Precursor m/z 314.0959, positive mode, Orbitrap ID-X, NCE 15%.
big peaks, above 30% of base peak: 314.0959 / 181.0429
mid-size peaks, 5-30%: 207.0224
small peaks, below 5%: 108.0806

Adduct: [M+H]+
Candidate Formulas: C16H15N3O2S (+0.4 ppm), C8H17ClFN7OS (-0.5 ppm), C13H19ClF3NS (+2.4 ppm), C8H19N5O4S2 (+2.5 ppm), C10H21Cl2N5S (-2.7 ppm); 26 CHNOPSFCl formulas within 5 ppm
Formula: C16H15N3O2S
Precursor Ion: C16H16N3O2S+
Groups: methoxy, urea, benzene ring, thiazole
Smiles: COc1ccc2nc(NC(=O)Nc3cccc(C)c3)sc2c1
